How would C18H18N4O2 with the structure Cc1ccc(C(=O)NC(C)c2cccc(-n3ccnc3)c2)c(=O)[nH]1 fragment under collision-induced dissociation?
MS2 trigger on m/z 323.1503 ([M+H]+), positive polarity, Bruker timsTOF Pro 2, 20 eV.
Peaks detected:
171.092	999	C11H11N2+
323.151	900	C18H19N4O2+
136.040	442	C7H6NO2+
153.066	265	C7H9N2O2+
188.119	106	C11H14N3+
